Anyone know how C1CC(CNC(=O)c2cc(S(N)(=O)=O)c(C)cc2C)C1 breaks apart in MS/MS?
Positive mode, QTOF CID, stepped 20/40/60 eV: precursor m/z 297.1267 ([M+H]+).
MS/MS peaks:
0-5%	166.0088 [C8H6O2S+], 229.0646 [C9H13N2O3S+]
5-30%	77.0391 [C6H5+], 91.0546, 93.0703, 105.0702 [C8H9+], 120.0811 [C8H10N+], 195.0114 [C9H7O3S+], 232.1335, 280.1005 [C14H18NO3S+]
30-100%	103.0546 [C8H7+], 131.0494 [C9H7O+], 148.0760 [C9H10NO+], 212.0379 [C9H10NO3S+], 216.1385 [C14H18NO+], 297.1271 [C14H21N2O3S+]
